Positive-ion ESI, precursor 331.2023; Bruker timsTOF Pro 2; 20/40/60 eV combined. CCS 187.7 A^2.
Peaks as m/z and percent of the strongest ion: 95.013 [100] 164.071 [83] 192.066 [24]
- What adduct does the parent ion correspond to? [M+H]+
- Give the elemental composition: C19H26N2O3
- Functional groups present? amide; pyrrolidine; furan
- What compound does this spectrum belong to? N-(2-cyclohexylcyclopropyl)-1-(furan-2-carbonyl)pyrrolidine-2-carboxamide
- Annotation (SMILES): O=C(NC1CC1C1CCCCC1)C1CCCN1C(=O)c1ccco1
